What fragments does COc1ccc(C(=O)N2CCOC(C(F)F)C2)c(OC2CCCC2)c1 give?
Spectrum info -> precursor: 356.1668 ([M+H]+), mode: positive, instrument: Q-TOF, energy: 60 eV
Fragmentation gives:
W (0-5%):
74.004
M (5-30%):
95.050 108.021 123.045
S (30-100%):
151.040 [C8H7O3+]
